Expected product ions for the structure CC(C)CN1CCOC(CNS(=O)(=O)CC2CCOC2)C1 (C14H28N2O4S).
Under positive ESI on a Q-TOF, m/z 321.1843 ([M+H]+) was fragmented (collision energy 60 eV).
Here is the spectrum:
strong (>30%): 100.076 [C5H10NO+]
medium (5-30%): 70.065 [C4H8N+] 72.044 [C3H6NO+] 72.081 [C4H10N+] 74.060 [C3H8NO+] 82.066 [C5H8N+] 83.050 [C5H7O+] 86.060 [C4H8NO+] 86.097 [C5H12N+] 88.076 [C4H10NO+] 112.076 [C6H10NO+] 112.112 [C7H14N+]
